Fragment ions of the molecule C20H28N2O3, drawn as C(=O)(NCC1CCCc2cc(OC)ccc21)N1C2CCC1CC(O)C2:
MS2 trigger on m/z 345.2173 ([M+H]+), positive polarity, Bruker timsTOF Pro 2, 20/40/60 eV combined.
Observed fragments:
W, <5%: 131.0502 [C9H7O+], 128.0628 [C10H8+], 117.0704 [C9H9+], 112.0765 [C6H10NO+], 111.0812 [C7H11O+], 110.0609 [C6H8NO+]
M, 5-30%: 160.0890 [C11H12O+], 147.0806 [C10H11O+], 146.0730 [C10H10O+], 145.0657 [C10H9O+], 136.0763 [C8H10NO+], 121.0655 [C8H9O+], 91.0548 [C7H7+], 84.0811 [C5H10N+], 77.0389 [C6H5+]
S, >30%: 345.2176 [C20H29N2O3+], 175.1125 [C12H15O+], 154.0870 [C8H12NO2+], 128.1078 [C7H14NO+], 93.0706 [C7H9+]
CCS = 182.8
